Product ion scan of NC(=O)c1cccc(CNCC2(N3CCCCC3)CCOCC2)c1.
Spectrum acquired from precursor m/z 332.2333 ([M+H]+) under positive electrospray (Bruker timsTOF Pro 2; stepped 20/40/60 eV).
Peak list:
Tall, above 30% of base peak | 86.0968 [C5H12N+]	134.0609 [C8H8NO+]	182.1548 [C11H20NO+]	247.1445 [C14H19N2O2+]	332.2339 [C19H30N3O2+]
Medium, 5-30% | 77.0389 [C6H5+]	79.0545 [C6H7+]	97.0656 [C6H9O+]	106.0658 [C7H8N+]	119.0500 [C8H7O+]	230.1173 [C14H16NO2+]
Short, below 5% | 67.0547 [C5H7+]
